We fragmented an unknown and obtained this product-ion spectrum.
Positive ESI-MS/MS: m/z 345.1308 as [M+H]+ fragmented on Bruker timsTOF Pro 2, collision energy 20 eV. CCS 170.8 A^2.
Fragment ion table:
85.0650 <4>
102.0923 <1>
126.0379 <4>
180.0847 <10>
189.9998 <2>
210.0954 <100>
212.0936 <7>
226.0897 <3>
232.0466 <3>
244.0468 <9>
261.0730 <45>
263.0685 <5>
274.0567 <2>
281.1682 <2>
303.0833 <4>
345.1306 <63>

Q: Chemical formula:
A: C15H24N2O3S2
Q: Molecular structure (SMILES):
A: CC1CN(S(=O)(=O)c2ccc(CCNC(=O)C(C)(C)C)s2)C1
